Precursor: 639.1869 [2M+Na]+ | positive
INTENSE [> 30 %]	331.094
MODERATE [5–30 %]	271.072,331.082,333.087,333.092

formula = C15H17FN2O2S
instrument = Bruker timsTOF Pro 2
collision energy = 40 eV
ccs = 235.0
